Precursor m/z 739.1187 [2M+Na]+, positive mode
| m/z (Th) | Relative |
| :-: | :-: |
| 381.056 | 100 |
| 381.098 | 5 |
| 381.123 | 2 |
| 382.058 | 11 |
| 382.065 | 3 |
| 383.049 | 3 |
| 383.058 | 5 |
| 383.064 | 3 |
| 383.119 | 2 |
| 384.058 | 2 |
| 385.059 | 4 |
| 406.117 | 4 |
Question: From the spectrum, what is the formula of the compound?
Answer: C17H15ClN4OS
Question: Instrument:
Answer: Bruker timsTOF Pro 2
Question: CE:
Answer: 40 eV
Question: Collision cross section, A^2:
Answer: 271.8
